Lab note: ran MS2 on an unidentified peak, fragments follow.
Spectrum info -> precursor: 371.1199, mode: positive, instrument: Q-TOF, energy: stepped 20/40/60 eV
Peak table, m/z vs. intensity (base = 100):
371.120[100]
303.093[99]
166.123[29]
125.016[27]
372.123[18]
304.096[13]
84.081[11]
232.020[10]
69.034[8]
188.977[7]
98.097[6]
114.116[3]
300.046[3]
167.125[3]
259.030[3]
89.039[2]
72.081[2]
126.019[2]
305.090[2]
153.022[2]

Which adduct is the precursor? [M+H]+
Propose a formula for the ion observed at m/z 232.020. C9H11ClNO2S+
Anyone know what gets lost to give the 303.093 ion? C4H4O
Proposed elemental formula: C17H23ClN2O3S
Which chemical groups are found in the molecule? amide, sulfonamide, benzene ring, piperazine, aryl chloride
Name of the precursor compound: 1-(2-chloro-6-methylbenzenesulfonyl)-4-cyclopropanecarbonyl-2,2-dimethylpiperazine
Write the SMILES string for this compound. Cc1cccc(Cl)c1S(=O)(=O)N1CCN(C(=O)C2CC2)CC1(C)C
